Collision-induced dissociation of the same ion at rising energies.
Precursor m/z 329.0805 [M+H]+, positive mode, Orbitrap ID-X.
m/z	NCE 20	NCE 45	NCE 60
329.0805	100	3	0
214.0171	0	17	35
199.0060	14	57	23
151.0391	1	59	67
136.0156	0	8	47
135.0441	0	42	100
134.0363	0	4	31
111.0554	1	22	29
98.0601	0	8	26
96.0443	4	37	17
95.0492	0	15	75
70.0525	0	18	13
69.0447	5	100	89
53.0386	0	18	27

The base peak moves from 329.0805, C13H17N2O6S+, at the lowest energy to 135.0441, C8H7O2+, at the highest.
Formula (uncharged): C13H16N2O6S. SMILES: COc1ccc(S(=O)(=O)NC2CC(=O)N(C)C2)cc1C(=O)O.
